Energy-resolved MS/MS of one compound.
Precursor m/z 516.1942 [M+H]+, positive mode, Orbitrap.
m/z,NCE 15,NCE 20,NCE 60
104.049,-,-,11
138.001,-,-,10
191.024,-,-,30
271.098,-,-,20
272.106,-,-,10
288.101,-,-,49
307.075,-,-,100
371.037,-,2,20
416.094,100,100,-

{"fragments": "416.094 C19H19ClN5O2S+, 371.037 C17H12ClN4O2S+, 288.101 C14H15ClN5+, 104.049 C7H6N+", "formula": "C24H30ClN7O2S", "smiles": "CN1CCN(Cc2ccc(Nc3ncc(Cl)c(Nc4ccccc4S(=O)(=O)N(C)C)n3)cc2)CC1", "name": "Dubermatinib"}
